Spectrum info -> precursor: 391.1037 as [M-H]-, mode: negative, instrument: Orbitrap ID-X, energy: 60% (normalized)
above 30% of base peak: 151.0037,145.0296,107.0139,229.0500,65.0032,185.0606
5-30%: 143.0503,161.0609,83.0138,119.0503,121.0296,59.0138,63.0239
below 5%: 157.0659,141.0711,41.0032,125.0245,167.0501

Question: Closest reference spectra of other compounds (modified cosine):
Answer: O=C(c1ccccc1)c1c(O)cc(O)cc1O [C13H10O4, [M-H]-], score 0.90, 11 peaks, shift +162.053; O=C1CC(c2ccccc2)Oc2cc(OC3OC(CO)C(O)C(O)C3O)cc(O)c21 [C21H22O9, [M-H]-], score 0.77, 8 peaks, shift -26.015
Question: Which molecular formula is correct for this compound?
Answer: C19H20O9
Question: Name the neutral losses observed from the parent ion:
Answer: C6H10O5 (an anhydrohexose) to 229.0500
Question: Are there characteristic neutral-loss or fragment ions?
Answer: 59.0138 = acetate or sugar cross-ring ion
Question: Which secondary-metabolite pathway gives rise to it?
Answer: Polyketides > Phloroglucinols
Question: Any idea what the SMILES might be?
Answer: O=C(c1ccccc1)c1c(O)cc(O)cc1OC1OC(CO)C(O)C(O)C1O
Question: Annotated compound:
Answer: garcimangosone D
Question: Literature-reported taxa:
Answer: Asemeia floribunda, Hypericum thasium, among others
